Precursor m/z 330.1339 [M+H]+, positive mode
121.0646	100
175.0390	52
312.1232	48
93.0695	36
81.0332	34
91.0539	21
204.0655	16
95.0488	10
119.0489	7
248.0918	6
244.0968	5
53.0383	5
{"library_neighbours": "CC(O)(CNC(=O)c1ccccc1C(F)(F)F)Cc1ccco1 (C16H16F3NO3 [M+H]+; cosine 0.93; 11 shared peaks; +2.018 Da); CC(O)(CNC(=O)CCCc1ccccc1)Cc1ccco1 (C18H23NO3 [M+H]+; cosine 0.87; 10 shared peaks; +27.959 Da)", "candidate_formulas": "C9H21F2N7S2 (-0.5 ppm), C18H19NO5 (+0.9 ppm), C11H25ClN3O4P (-1.5 ppm), C11H16F5N5O (-2.7 ppm), C12H20N5O4P (+4.0 ppm); 22 CHNOPSFCl formulas within 5 ppm", "formula": "C18H19NO5", "fragments": "312.1232 C18H18NO4+; 204.0655 C11H10NO3+; 175.0390 C10H7O3+; 121.0646 C8H9O+; 95.0488 C6H7O+; 93.0695 C7H9+; 91.0539 C7H7+; 81.0332 C5H5O+", "smiles": "COc1cccc2cc(C(=O)NCC(C)(O)Cc3ccco3)oc12", "instrument": "Orbitrap ID-X", "collision_energy": "merged NCE 15/20/60"}
